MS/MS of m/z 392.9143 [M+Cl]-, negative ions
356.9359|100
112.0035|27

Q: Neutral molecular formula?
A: C11H7IN2O4
Q: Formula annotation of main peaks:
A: 112.0035 C4H2NO3-
Q: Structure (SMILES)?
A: [O-][N+](=O)c1ccc(C(=O)Nc2ccc(I)cc2)o1
Q: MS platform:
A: Orbitrap ID-X
Q: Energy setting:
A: NCE 20%
